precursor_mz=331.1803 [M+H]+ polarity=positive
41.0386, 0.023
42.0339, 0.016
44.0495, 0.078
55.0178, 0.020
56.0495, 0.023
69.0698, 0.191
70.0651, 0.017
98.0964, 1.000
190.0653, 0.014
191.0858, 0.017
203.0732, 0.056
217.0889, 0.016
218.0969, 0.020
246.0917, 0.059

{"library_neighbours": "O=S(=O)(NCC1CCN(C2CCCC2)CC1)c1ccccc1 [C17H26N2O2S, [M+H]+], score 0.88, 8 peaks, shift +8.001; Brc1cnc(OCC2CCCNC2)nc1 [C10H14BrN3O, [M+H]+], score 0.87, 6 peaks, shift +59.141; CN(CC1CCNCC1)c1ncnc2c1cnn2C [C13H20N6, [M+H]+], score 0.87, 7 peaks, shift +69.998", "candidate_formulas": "C22H22N2O (-0.6 ppm), C16H27ClF4 (-2.2 ppm), C17H22F4N2 (+3.4 ppm), C19H23FN2O2 (-4.0 ppm); 18 CHNOPSFCl formulas within 5 ppm", "formula": "C22H22N2O", "fragments": "98.0964 C6H12N+; 69.0698 C5H9+; 44.0495 C2H6N+", "smiles": "c12cc(-c3ccc(C#N)cc3)ccc1oc(CCN1CCCC1C)c2", "instrument": "Orbitrap ID-X", "collision_energy": "NCE 60"}
